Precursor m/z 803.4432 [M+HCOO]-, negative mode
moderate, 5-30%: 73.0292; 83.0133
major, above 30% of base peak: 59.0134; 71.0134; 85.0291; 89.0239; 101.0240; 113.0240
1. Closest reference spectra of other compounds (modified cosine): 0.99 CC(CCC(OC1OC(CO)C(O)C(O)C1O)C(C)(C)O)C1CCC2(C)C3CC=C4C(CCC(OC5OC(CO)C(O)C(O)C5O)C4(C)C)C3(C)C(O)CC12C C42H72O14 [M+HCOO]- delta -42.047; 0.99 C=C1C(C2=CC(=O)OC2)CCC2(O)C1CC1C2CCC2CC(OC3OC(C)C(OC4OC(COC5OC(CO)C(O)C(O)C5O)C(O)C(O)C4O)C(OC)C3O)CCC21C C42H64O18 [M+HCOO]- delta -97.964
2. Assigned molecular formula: C39H66O14
3. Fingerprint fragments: 113.0240 = hexuronic-acid or hexose ring fragment; 59.0134 = acetate or sugar cross-ring ion
4. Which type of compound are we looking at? Lipids and lipid-like molecules / Steroids and steroid derivatives
5. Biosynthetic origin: Terpenoids; Steroids; Furostane steroids
6. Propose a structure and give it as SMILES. OC1C(O)C(CO)OC(OC2C(OC3CCC4(C)C(CCC5C4CCC4(C)C5C(O)C5OC(O)(CCC(C)C)C(C)C54)C3)OC(CO)C(O)C2O)C1O
7. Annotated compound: Anemarrhenasaponin I
8. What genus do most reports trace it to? Anemarrhena
9. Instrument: Orbitrap ID-X
10. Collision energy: NCE 60
